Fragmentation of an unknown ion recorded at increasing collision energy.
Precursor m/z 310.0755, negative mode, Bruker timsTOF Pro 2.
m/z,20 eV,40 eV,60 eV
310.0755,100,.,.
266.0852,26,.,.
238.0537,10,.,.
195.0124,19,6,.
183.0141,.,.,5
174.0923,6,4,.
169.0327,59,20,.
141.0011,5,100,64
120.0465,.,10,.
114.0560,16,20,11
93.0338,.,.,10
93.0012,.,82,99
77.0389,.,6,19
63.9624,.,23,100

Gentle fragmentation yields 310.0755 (C14H16NO5S-) as the main ion, while stronger fragmentation makes 63.9624 (O2S-) the main ion.
adduct	[M-H]-
fragments	266.0852 C13H16NO3S-, 238.0537 C11H12NO3S-, 195.0124 C9H7O3S-, 169.0327 C8H9O2S-, 141.0011 C6H5O2S-, 114.0560 C5H8NO2-, 93.0012 C2H5O2S-, 77.0389 C6H5-
formula	C14H17NO5S
smiles	CCS(=O)(=O)c1ccccc1C(=O)N1CCC(C(=O)O)C1
